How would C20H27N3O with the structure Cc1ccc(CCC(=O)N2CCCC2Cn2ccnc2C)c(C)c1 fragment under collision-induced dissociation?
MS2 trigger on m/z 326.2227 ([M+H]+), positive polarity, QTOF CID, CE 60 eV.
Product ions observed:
77.0388 3.1 <C6H5+> / 84.0811 3.6 <C5H10N+> / 91.0547 20.0 <C7H7+> / 103.0548 4.1 <C8H7+> / 104.0620 4.3 <C8H8+> / 117.0702 6.8 <C9H9+> / 119.0863 100.0 <C9H11+>
CCS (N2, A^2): 170.9
